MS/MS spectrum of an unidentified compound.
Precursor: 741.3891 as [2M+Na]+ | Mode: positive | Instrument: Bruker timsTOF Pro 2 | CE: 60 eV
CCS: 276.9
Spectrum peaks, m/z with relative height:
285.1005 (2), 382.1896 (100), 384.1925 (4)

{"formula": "C23H25N3O", "smiles": "O=C(NCC(c1ccccc1)c1c[nH]c2ccccc12)N1CCC2(CC2)C1"}
